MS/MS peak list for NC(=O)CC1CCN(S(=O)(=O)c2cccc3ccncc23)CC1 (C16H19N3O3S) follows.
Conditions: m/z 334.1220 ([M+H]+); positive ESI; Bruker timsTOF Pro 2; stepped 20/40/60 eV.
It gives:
strong (>30%): 128.0500 129.0578 334.1229. medium (5-30%): 82.0652 192.0109 273.0695 317.0961. weak (<5%): 69.0574 101.0393 102.0465 146.0608 194.0275.
